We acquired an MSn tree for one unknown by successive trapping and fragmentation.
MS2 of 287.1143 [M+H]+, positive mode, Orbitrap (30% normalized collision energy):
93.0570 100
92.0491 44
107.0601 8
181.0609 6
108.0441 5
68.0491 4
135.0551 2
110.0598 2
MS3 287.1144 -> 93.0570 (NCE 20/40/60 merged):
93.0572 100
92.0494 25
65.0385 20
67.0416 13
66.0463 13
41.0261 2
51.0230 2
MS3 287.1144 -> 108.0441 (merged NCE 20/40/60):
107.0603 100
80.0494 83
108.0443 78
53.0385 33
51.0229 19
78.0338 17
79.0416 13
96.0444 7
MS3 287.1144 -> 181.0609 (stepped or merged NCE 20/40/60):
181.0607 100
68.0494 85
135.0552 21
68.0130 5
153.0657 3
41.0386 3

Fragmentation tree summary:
C14H15N4O3+ -(C8H8N3O3)-> C6H7N+
C14H15N4O3+ -(C8H9N3O2)-> C6H6NO+
formula: C14H14N4O3
smiles: O=C(NOCc1cccnc1)c1cc(=O)[nH]c(C2CC2)n1
